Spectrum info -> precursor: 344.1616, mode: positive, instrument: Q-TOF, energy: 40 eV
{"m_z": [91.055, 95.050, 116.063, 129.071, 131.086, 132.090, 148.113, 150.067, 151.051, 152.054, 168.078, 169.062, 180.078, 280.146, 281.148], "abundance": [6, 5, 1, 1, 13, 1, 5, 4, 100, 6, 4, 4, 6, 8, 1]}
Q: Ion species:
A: [M+H]+
Q: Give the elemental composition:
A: C18H21N3O4
Q: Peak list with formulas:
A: 280.146 C17H18N3O+; 180.078 C8H10N3O2+; 151.051 C7H7N2O2+; 131.086 C10H11+; 91.055 C7H7+
Q: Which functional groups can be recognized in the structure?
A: carboxylic acid; amide; benzene ring
Q: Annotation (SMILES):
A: CCC(CNC(=O)c1c(C)c(C)n[nH]c1=O)(C(=O)O)c1ccccc1
Q: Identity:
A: 2-{[(5,6-dimethyl-3-oxo-2,3-dihydropyridazin-4-yl)formamido]methyl}-2-phenylbutanoic acid
